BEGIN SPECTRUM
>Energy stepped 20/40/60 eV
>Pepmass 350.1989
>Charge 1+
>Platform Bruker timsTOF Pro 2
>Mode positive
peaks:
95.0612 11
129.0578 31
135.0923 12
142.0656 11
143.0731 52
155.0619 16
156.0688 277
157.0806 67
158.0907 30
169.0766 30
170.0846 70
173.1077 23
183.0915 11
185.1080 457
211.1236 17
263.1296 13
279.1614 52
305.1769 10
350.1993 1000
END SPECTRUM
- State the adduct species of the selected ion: [M+H]+
- Neutral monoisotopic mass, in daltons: 349.1903
- Deduce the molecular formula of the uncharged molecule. C20H23N5O
- Total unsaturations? 12
- Resolved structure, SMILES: CCc1ccc2nccc(N3CC(C(N)=O)C(c4cnn(C)c4)C3)c2c1
